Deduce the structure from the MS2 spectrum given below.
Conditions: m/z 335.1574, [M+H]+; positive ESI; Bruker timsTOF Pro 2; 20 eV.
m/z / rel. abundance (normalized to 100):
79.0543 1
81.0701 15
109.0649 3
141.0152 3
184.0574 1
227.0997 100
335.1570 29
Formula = C18H20F2N2O2
Smiles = C1CN(C(=O)C2CC=CCC2)CCN1C(=O)c1ccc(F)cc1F
